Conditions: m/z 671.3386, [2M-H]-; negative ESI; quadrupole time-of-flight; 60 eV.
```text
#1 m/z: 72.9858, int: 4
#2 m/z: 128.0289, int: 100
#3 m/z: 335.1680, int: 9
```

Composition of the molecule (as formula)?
C15H24N6OS
Key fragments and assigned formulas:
128.0289 C4H6N3S-
2D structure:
CCc1nnc(NC(=O)NC(C)c2cn(C(C)(C)C)nc2C)s1
